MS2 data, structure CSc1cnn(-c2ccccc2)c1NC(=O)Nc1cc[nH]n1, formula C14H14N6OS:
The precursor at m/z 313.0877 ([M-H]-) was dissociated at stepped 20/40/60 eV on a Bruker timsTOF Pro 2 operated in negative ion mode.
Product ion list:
Strong [>30%]: m/z 108.021 189.037
Medium [5-30%]: m/z 82.042 204.061 313.088
Weak [<5%]: m/z 95.979 96.987
